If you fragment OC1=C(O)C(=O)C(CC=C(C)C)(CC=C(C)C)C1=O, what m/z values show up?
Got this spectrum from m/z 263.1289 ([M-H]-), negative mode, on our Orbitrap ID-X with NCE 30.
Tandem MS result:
+++, above 30% of base peak | 125.9952, 194.0576
++, 5-30% | 151.0030, 181.0499, 193.0499, 263.1281
+, below 5% | 96.9926, 124.9874, 165.0550
